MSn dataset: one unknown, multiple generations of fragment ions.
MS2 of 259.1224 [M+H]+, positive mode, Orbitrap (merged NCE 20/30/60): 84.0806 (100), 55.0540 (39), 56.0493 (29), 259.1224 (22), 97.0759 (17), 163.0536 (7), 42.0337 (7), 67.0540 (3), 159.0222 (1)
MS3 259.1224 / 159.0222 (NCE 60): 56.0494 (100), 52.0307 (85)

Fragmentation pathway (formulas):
C10H19N4O2S+, minus C5H12N2 gives C5H7N2O2S+
Formula	C10H18N4O2S
Smiles	Cc1c(S(=O)(=O)NC2CCNCC2)cnn1C
